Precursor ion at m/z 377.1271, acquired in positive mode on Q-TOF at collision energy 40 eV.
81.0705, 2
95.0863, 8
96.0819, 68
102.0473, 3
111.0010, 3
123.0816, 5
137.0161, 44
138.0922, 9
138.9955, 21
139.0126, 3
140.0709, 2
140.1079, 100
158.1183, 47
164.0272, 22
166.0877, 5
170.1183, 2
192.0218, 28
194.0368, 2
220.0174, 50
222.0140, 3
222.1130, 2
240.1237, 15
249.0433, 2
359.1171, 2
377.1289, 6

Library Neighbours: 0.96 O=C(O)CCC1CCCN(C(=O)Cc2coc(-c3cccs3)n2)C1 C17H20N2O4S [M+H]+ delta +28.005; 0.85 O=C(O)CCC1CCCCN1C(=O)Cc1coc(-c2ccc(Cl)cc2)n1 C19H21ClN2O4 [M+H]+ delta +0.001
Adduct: [M+H]+
Neutral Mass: 376.1190
Formula: C19H21ClN2O4
Fragments: 220.0174 C11H7ClNO2+, 192.0218 C10H7ClNO+, 164.0272 C9H7ClN+, 158.1183 C8H16NO2+, 140.1079 C8H14NO+, 138.0922 C8H12NO+, 96.0819 C6H10N+, 95.0863 C7H11+
Smiles: C(=O)(O)CCC1CCCN(C(=O)Cc2coc(-c3ccc(Cl)cc3)n2)C1
